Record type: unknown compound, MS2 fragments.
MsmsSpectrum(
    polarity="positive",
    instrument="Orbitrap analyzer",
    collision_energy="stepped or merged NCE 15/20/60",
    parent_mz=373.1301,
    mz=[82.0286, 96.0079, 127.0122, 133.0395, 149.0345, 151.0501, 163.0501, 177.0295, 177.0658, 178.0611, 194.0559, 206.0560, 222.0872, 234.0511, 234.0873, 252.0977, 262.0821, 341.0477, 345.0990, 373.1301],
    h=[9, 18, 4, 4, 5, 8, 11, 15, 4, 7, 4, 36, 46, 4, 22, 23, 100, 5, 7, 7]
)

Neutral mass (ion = [M+H]+): 373.1301 - 1.0073 = 372.1228 Da.
With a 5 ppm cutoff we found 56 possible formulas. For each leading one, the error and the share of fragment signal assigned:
C16H19F3N4OS -0.9 ppm, 81%
C18H17FN4O4 -1.5 ppm, 97%
C12H26FN4O2PS2 +2.5 ppm, 85%
C18H17FN4O4 (-1.5 ppm, RDBE 12) gives the best fit to the product ions.
With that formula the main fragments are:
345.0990 C16H14FN4O4+, loss of ethylene (C2H4)
262.0821 C12H12N3O4+, loss of C6H6FN
234.0873 C11H12N3O3+, loss of C7H6FNO
234.0511 C10H8N3O4+, loss of C8H10FN
222.0872 C10H12N3O3+, loss of C8H6FNO
206.0560 C9H8N3O3+, loss of C9H10FNO
194.0559 C8H8N3O3+, loss of C10H10FNO
178.0611 C8H8N3O2+, loss of C10H10FNO2
177.0295 C8H5N2O3+, loss of C10H13FN2O
Structural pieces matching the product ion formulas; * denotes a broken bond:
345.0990 *Oc1ccnc2c1c(=O)n(CC(=O)Nc1ccccc1F)c(=O)n2C
262.0821 *C(=O)Cn1c(=O)c2c(OCC)ccnc2n(C)c1=O
234.0873 *Cn1c(=O)c2c(OCC)ccnc2n(C)c1=O
234.0511 *Oc1ccnc2c1c(=O)n(CC(*)=O)c(=O)n2C
Pretty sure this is CCOc1ccnc2c1c(=O)n(CC(=O)Nc1ccccc1F)c(=O)n2C - formula checks out as C18H17FN4O4.
